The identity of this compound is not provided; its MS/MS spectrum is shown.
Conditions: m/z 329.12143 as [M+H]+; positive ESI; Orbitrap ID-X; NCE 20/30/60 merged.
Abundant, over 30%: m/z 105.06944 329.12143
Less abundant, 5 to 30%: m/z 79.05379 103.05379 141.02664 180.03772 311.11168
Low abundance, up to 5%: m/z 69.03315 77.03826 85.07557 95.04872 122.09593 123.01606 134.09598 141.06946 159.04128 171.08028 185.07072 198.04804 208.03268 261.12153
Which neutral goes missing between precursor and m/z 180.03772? C9H11NO
Candidate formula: C14H15F3N4O2
RDBE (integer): 8
Putative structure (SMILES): Cn1c(C(F)(F)F)nn(CC(=O)NCCc2ccccc2)c1=O
